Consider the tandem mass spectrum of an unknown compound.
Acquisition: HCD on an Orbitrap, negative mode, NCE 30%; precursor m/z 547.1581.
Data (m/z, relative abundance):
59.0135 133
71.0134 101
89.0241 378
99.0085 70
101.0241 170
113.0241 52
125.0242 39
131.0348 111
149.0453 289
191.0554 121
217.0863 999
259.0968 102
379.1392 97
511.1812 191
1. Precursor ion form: [M+Cl]-
2. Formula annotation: C24H32O12
3. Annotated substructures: ketone; alcohol; glycoside; benzene ring
4. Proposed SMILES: C=C(COC1OC(COC2OCC(O)(CO)C2O)C(O)C(O)C1O)C1Cc2cc(C(C)=O)ccc2O1
